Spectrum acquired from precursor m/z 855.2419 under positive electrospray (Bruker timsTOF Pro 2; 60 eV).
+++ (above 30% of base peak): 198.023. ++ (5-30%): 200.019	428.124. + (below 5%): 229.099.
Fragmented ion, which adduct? [2M+H]+. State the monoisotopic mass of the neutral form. 427.1177. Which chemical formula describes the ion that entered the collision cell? C38H41F6N6O6S2+. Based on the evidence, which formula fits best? C19H20F3N3O3S. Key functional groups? amide, aniline nitrogen, sulfonamide, benzene ring, piperazine, trifluoromethyl. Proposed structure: CS(=O)(=O)Nc1cccc(C(=O)N2CCN(c3cccc(C(F)(F)F)c3)CC2)c1.
